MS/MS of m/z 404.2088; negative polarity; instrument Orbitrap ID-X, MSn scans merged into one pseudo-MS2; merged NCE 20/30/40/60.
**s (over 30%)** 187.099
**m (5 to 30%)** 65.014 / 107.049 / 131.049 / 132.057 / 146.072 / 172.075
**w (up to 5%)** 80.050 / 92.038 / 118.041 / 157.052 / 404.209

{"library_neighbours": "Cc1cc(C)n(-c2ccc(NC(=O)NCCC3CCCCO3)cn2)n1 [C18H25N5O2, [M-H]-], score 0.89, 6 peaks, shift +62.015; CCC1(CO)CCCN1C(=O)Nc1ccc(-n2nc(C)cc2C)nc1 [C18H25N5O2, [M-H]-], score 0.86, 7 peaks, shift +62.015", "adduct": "[M-H]-", "candidate_formulas": "C20H31ClF3N3 (+0.5 ppm), C23H27N5O2 (-1.0 ppm), C12H29F2N7O6 (+3.3 ppm), C17H33Cl2N7 (-3.4 ppm); 33 CHNOPSFCl formulas within 5 ppm", "formula": "C23H27N5O2", "fragments": "187.099 C10H11N4-, 172.075 C9H8N4-, 132.057 C7H6N3-, 107.049 C5H5N3-, 65.014 C3HN2-", "smiles": "COc1cccc(CC2CCCN2C(=O)Nc2ccc(-n3nc(C)cc3C)nc2)c1"}
